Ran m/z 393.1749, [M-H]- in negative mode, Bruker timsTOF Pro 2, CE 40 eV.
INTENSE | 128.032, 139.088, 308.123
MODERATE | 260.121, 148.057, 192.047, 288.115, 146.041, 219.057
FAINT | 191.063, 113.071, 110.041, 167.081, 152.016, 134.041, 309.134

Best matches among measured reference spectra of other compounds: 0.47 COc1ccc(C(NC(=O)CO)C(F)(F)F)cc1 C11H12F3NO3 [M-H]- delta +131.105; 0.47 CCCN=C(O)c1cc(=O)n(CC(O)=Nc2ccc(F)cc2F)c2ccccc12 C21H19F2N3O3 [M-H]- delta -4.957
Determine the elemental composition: C19H24F2N4O3
For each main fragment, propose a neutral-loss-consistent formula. 308.123 C15H16F2N3O2-, 139.088 C7H11N2O-, 128.032 C6H4F2N-
Functional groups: amide; lactam; urea; benzene ring; pyrrolidine; aryl fluoride
SMILES: N(C(=O)N1CCCC1C(=O)NC1CCN(c2c(F)cccc2F)C1=O)C(C)C
